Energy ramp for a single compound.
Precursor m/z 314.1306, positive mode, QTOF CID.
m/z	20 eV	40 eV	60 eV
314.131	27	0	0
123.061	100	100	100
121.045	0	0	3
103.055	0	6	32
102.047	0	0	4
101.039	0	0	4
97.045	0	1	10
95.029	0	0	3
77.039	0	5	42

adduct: [M+H]+
fragments: 123.061 C8H8F+; 103.055 C8H7+; 97.045 C6H6F+; 77.039 C6H5+
formula: C17H16FN3O2
smiles: c1cc(F)c(C)cc1CNc1nnc(-c2ccc(OC)cc2)o1
